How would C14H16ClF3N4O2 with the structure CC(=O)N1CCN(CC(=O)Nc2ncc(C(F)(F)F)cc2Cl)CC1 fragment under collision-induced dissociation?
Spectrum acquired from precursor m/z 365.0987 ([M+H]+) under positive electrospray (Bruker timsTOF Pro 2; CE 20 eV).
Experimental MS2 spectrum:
dominant (>30%)	141.1031 / 237.0047 / 365.0994
intermediate (5-30%)	99.0921 / 129.1031 / 169.0983 / 323.0888
